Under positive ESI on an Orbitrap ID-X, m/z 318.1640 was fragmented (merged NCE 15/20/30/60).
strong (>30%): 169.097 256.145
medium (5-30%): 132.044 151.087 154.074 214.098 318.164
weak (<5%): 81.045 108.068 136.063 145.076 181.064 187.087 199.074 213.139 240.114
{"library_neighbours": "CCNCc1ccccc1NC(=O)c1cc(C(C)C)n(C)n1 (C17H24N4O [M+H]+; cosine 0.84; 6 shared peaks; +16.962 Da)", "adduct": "[M+H]+", "neutral_mass": "317.1562", "formula": "C17H23N3OS", "precursor_ion": "C17H24N3OS+", "smiles": "CCSCc1cccc(NC(=O)c2cc(C(C)C)n(C)n2)c1"}
